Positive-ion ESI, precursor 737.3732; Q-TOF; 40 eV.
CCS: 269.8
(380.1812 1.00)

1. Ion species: [2M+Na]+
2. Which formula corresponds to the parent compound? C19H26F3NO2
3. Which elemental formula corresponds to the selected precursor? C38H52F6N2NaO4+
